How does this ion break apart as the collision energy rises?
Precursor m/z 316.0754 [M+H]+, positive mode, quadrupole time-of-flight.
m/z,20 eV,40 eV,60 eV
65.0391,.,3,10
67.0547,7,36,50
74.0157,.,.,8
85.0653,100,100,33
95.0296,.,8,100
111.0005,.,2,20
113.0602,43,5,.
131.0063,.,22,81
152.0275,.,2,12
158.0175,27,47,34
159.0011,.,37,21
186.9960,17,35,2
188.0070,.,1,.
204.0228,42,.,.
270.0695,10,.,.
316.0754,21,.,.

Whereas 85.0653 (C5H9O+) is the most intense fragment under gentle conditions, 95.0296 (C6H4F+) prevails under harsh ones.
Major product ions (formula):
204.0228 C8H8ClFNO2+, 186.9960 C8H5ClFO2+, 159.0011 C7H5ClFO+, 158.0175 C7H6ClFN+, 131.0063 C6H5ClF+, 113.0602 C6H9O2+, 95.0296 C6H4F+, 85.0653 C5H9O+
From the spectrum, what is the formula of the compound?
C14H15ClFNO4
Structure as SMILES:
O=C(NC(C(=O)O)c1ccc(Cl)c(F)c1)C1CCOCC1
Putative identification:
2-(4-chloro-3-fluorophenyl)-2-[(oxan-4-yl)formamido]acetic acid
